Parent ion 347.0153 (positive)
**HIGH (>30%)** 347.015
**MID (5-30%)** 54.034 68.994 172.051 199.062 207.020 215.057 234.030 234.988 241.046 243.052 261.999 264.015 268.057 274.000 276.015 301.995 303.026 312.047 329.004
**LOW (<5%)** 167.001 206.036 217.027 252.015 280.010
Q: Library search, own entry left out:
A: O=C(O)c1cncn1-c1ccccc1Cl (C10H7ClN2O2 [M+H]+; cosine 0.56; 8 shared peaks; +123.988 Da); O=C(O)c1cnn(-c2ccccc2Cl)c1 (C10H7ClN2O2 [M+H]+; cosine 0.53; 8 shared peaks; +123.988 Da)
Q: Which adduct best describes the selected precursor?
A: [M+H]+
Q: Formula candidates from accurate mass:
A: C12H6ClF3N4O3 (-0.1 ppm), C11H6F3N4O4P (+0.4 ppm), C8H13ClFN4O4PS (+3.6 ppm); 72 CHNOPSFCl formulas within 5 ppm
Q: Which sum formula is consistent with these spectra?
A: C12H6ClF3N4O3
Q: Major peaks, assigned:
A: 303.026 C11H7ClF3N4O+, 243.052 C11H7N4O3+, 199.062 C10H7N4O+
Q: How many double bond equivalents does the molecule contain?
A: 10
Q: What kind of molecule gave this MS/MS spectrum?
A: Benzimidazoles
Q: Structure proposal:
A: O=C(O)c1cnn(-c2nc3cc(OC(F)(F)F)c(Cl)cc3[nH]2)c1
Q: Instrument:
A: Orbitrap ID-X
Q: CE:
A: NCE 20/45/60 merged
